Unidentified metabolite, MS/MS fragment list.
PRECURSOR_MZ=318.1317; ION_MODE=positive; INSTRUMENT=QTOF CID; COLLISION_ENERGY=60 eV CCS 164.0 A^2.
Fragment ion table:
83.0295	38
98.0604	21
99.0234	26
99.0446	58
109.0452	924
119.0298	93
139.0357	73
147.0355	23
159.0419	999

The [M+H]+ assignment implies a neutral mass of 318.1317 - 1.0073 = 317.1244 Da.
Elemental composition C15H18F3NO3 (+1.7 ppm, RDBE 6), picked from 47 formulas within 10 ppm.
Annotated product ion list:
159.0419 C8H6F3+, loss of C7H13NO3
139.0357 C8H5F2+, loss of C7H14FNO3
109.0452 C7H6F+, loss of C8H13F2NO3
99.0446 C5H7O2+, loss of C10H12F3NO
Rough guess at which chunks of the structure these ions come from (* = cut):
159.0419 *Cc1ccccc1C(F)(F)F
99.0446 *CC(*)CC(=O)OC
Name: methyl 2-(4-{[2-(trifluoromethyl)phenyl]methyl}morpholin-2-yl)acetate; Formula: C15H18F3NO3; SMILES: COC(=O)CC1CN(Cc2ccccc2C(F)(F)F)CCO1
